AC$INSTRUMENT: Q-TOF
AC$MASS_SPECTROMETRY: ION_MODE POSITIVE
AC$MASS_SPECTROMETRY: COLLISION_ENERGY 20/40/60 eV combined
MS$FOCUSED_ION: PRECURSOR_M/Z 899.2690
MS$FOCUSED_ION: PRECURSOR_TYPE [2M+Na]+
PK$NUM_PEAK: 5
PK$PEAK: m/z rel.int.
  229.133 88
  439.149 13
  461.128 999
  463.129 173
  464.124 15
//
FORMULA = C19H26N4O4S2
SMILES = CCN(Cc1ccc(C(=O)N(C)C)cc1)C(=O)NCc1ccc(S(=O)(=O)NC)s1
